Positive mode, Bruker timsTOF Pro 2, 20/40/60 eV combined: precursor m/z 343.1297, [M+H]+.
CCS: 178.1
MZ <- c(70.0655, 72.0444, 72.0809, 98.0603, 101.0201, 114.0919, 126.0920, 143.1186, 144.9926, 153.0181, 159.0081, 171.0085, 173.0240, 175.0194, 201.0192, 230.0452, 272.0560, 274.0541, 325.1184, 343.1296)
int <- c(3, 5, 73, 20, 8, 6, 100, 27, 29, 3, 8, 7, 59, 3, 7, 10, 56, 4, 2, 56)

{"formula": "C16H20F2N2O2S", "groups": "amide, thioether, benzene ring, pyrrolidine, aryl fluoride", "smiles": "O=C(CCSc1cc(F)ccc1F)NCCC(=O)N1CCCC1", "name": "3-[(2,5-difluorophenyl)sulfanyl]-N-[3-oxo-3-(pyrrolidin-1-yl)propyl]propanamide"}
